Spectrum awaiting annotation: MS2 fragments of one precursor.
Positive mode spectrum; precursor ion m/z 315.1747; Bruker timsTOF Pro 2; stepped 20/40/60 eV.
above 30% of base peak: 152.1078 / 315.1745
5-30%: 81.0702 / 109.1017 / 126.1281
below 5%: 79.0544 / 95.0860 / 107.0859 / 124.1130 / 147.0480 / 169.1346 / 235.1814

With [M+H]+ as the ion type, we get M = 315.1747 - 1.0073 = 314.1674.
Elemental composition C15H26N2O3S (+3.2 ppm, RDBE 4), picked from 32 formulas within 10 ppm.
Fragment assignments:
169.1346 C9H17N2O+, loss of C6H10O2S
152.1078 C9H14NO+, loss of C6H13NO2S
126.1281 C8H16N+, loss of C7H11NO3S
124.1130 C8H14N+, loss of C7H13NO3S
109.1017 C8H13+, loss of C7H14N2O3S
107.0859 C8H11+, loss of C7H16N2O3S
81.0702 C6H9+, loss of C9H18N2O3S
Product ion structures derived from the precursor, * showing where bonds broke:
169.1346 *NC(=O)N1CCC2(CCCC2)C1
152.1078 *C(=O)N1CCC2(CCCC2)C1
126.1281 *N1CCC2(CCCC2)C1
124.1130 *N1CCC2(CCCC2)C1
Record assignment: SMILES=CS(=O)(=O)CC1(CNC(=O)N2CCC3(CCCC3)C2)CC1; formula=C15H26N2O3S
